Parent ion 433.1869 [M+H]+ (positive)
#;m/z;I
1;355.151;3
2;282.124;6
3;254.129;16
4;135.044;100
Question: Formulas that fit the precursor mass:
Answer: C24H24N4O4 (-0.3 ppm), C17H24N10O2S (-1.9 ppm), C14H30FN4O8P (+2.5 ppm), C16H29Cl2F3N6 (+3.1 ppm), C11H29ClN10O4S (+3.2 ppm); 83 CHNOPSFCl formulas within 5 ppm
Question: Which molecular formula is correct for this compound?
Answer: C24H24N4O4
Question: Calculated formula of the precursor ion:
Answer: C24H25N4O4+
Question: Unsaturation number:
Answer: 15
Question: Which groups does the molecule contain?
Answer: amide, benzene ring, indole
Question: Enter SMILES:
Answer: CC(C)Cc1nnc(-c2cc3ccccc3n2CC(=O)NCc2ccc3c(c2)OCO3)o1
Question: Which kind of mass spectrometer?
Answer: Orbitrap ID-X
Question: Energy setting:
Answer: NCE 30
